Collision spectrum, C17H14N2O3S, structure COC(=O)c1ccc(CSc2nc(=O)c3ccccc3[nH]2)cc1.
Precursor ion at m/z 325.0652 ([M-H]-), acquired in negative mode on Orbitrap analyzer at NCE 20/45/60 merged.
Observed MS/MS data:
mz | Abundance | assignment
41.9980 | 16.5 | CNO-
57.9751 | 3.4 | 
116.0373 | 8.6 | C7H4N2-
145.0400 | 12.5 | C8H5N2O-
148.0093 | 3.2 | C7H4N2S-
176.0041 | 22.4 | C8H4N2OS-
232.0633 | 7.8 | 
291.0767 | 38.9 | 
292.0848 | 3.3 | 
325.0650 | 100.0 | C17H13N2O3S-
